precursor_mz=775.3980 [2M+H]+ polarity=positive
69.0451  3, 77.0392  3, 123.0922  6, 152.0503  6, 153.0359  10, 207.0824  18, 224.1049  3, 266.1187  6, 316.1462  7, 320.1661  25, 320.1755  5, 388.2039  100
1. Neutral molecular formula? C21H26FN3O3
2. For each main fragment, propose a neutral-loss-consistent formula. 320.1661 C18H23FNO3+; 152.0503 C8H7FNO+; 123.0922 C7H11N2+
3. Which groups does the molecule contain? amide, alcohol, benzene ring, imidazole, aryl fluoride
4. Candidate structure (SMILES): O=C(NC1CC(Cn2ccnc2)CC1O)c1ccc(F)c(COCC2CC2)c1
5. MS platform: Bruker timsTOF Pro 2
6. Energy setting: 60 eV
7. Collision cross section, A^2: 265.2
